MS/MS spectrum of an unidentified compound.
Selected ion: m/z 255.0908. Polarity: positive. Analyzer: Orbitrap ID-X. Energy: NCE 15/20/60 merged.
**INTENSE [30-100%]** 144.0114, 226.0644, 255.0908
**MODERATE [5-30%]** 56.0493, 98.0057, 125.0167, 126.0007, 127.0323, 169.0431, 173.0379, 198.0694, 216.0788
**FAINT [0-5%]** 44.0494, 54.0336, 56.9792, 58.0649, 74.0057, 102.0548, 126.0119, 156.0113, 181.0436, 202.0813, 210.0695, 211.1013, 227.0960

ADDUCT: [M+H]+
NEUTRAL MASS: 254.0837
PRECURSOR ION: C10H15N4O2S+
FORMULA: C10H14N4O2S
RDBE: 6
GROUPS: amide, lactam, primary amine, piperazine, thiazole
SMILES: C1CN(C(=O)c2csc(CCN)n2)CC(=O)N1
